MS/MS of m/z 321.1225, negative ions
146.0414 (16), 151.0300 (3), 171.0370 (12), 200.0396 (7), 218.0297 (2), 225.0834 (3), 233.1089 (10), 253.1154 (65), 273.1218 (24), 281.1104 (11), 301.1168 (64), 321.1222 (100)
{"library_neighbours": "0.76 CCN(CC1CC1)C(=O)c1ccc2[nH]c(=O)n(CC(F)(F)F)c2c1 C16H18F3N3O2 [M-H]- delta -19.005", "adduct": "[M-H]-", "neutral_mass": "322.1293", "formula": "C17H17F3N2O", "fragments": "301.1168 C17H15F2N2O-, 281.1104 C17H14FN2O-, 146.0414 C9H5FN-", "smiles": "O=C(NC1(C(F)F)CCCCC1)c1cnc2c(F)cccc2c1", "instrument": "Bruker timsTOF Pro 2", "collision_energy": "stepped 20/40/60 eV", "ccs": "172.8"}
